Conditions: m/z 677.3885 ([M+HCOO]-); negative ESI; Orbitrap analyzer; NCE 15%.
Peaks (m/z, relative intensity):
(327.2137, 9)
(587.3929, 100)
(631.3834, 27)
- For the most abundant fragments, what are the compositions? 631.3834 C36H55O9-; 587.3929 C35H55O7-
- Annotate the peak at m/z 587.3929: C35H55O7-
- Based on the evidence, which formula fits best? C36H56O9
- Calculate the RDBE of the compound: 9
- Which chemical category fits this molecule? Prenol lipids / Terpene glycosides
- What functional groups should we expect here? carboxylic acid, alcohol, glycoside
- Putative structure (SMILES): C1(O)C(O)C(C)OC(OC2CCC3(C)C(CCC4(C)C3CC=C3C5CC(C)(C)CCC5(C(=O)O)CCC34C(=O)O)C2(C)C)C1O
